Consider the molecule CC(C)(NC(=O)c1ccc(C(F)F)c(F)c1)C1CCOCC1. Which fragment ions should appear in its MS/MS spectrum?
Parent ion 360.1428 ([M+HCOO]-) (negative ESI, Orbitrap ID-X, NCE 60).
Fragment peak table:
peaks = [(41.9981, 3), (44.9977, 79), (105.0142, 10), (125.0203, 36), (143.0309, 86), (145.0265, 100), (189.0163, 5)]
